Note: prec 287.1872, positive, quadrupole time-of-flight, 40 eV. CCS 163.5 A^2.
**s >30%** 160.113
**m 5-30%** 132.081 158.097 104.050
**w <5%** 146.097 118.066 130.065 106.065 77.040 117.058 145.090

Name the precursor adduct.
[M+H]+
What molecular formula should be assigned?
C16H22N4O
Report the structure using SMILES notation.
Cc1nnc(CN(C)C2CCCN(c3ccccc3)C2)o1
Annotated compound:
N-methyl-N-[(5-methyl-1,3,4-oxadiazol-2-yl)methyl]-1-phenylpiperidin-3-amine
